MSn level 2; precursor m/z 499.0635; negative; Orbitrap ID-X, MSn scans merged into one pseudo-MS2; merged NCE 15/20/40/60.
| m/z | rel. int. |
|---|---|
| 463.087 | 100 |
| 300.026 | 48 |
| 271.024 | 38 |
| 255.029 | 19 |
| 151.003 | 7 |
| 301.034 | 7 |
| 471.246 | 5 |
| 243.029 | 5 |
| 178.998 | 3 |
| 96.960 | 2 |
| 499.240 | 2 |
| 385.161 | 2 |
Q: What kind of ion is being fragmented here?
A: [M+Cl]-
Q: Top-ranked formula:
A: C21H20O12
Q: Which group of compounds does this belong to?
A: Phenylpropanoids and polyketides > Flavonoids > Flavonoid glycosides
Q: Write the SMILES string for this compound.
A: O=c1c(OC2OC(CO)C(O)C(O)C2O)c(-c2ccc(O)c(O)c2)oc2cc(O)cc(O)c12
Q: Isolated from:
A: Hypericum perforatum, Malus pumila, Malus domestica, among others
